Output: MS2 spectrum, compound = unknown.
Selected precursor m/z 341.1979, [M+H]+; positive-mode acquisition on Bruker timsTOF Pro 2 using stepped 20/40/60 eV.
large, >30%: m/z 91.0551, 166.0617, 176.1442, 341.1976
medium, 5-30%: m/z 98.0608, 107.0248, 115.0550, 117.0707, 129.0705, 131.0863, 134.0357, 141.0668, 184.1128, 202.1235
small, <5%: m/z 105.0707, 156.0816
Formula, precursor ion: C19H25N4O2+. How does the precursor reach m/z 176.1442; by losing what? C7H7N3O2. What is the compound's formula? C19H24N4O2. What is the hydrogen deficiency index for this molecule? 10. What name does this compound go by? N-[6-(methoxymethyl)pyrimidin-4-yl]-2-(2-phenylethyl)pyrrolidine-1-carboxamide. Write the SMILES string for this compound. COCc1cc(NC(=O)N2CCCC2CCc2ccccc2)ncn1.
